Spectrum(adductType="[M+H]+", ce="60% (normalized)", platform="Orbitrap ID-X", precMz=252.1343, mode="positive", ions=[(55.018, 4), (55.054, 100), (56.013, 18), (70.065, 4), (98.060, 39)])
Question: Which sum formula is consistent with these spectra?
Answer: C12H17N3O3
Question: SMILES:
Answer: O=C(c1nnc(C2CCOCC2)o1)N1CCCC1
